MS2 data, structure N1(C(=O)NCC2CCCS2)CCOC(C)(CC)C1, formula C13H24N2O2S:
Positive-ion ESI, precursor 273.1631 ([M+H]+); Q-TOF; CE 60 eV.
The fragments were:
67.056/0.06 <C5H7+>, 70.029/0.17 <C3H4NO+>, 73.011/0.07 <C3H5S+>, 80.051/0.06 <C5H6N+>, 84.081/0.04 <C5H10N+>, 94.066/0.06 <C6H8N+>, 99.028/0.05 <C5H7S+>, 101.042/1.00 <C5H9S+>
CCS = 163.2
